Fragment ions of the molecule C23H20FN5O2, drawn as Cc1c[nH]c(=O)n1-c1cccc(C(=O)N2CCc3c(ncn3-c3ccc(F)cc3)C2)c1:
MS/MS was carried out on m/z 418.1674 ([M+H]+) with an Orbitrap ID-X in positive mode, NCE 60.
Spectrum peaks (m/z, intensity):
>30%:
173.0710 [C10H9N2O+],219.0764
5-30%:
130.0651 [C9H8N+],145.0760 [C9H9N2+],174.0714 [C11H9FN+],189.0823 [C11H10FN2+],191.0814,201.0653 [C11H9N2O2+],201.0827 [C12H10FN2+]
<5%:
118.0651 [C8H8N+],200.0744 [C12H9FN2+],205.0607
